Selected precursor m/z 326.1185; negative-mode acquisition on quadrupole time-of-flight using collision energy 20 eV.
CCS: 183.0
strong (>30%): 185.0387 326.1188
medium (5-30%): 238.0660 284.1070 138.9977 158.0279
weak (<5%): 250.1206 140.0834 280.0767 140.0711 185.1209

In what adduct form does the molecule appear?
[M-H]-
neutral_monoisotopic_mass:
327.1253
Candidate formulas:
C14H21N3O4S (+1.5 ppm), C11H20ClF2N5O2 (-4.8 ppm), C10H17N9O2S (+9.7 ppm); 50 CHNOPSFCl formulas within 10 ppm
Which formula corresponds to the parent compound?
C14H21N3O4S
Interpreted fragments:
284.1070 C12H18N3O3S-, 238.0660 C10H12N3O2S-, 185.0387 C7H9N2O2S-
What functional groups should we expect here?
ester; amide; thiazole
Annotated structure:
CCOC(=O)Cc1csc(NC(=O)C(NC(C)=O)C(C)C)n1
